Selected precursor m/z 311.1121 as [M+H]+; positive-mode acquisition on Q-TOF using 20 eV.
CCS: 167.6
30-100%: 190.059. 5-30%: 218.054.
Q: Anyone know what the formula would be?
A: C14H13F3N4O
Q: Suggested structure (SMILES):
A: CC(Nc1nccc(C(F)(F)F)n1)C(=O)Nc1ccccc1
